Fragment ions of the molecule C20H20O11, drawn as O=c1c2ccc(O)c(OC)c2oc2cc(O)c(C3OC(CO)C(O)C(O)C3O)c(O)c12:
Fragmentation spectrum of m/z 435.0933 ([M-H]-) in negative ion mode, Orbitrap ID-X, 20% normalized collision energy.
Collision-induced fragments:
s (above 30% of base peak): m/z 315.0492 / 435.0911
m (5-30%): m/z 345.0592
